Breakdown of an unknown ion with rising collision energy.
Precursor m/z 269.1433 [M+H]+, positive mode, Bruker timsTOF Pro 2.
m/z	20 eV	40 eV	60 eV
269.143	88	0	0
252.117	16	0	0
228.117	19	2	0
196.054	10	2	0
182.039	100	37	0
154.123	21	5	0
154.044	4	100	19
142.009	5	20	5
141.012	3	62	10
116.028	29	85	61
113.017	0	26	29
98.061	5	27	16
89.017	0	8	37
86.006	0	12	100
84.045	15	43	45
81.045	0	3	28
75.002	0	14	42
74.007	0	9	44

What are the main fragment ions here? 252.117 C12H18N3OS+, 182.039 C7H8N3OS+, 154.123 C9H16NO+, 154.044 C6H8N3S+, 116.028 C3H6N3S+, 113.017 C4H5N2S+, 98.061 C5H8NO+, 84.045 C4H6NO+. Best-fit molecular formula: C12H20N4OS. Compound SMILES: Cc1nsc(NC2CCC(=O)NC2C(C)(C)C)n1.
